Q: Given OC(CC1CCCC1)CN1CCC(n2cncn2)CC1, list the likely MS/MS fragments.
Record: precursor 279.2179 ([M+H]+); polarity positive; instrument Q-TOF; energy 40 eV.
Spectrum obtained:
<peaks>
210.1866: 1.000;
98.0969: 0.513;
84.0809: 0.353;
192.1750: 0.219;
86.0967: 0.198;
81.0700: 0.181;
67.0547: 0.139;
109.1010: 0.107;
114.0912: 0.089;
79.0542: 0.088;
165.1146: 0.081;
96.0815: 0.069;
69.0714: 0.066;
138.1286: 0.059;
95.0869: 0.049;
107.0846: 0.045
</peaks>
CCS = 171.0
